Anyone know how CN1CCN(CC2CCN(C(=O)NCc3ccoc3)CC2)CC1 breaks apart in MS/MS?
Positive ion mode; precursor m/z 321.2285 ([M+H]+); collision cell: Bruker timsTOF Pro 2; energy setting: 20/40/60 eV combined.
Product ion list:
peaks = [(70.0652,49,"C4H8N+"),(81.0336,62,"C5H5O+"),(98.0967,999,"C6H12N+"),(113.1078,63,"C6H13N2+"),(178.1232,22,"C11H16NO+"),(198.1971,57,"C11H24N3+"),(221.1290,123,"C12H17N2O2+"),(224.1764,133,"C12H22N3O+"),(321.2289,588,"C17H29N4O2+")]
CCS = 169.5
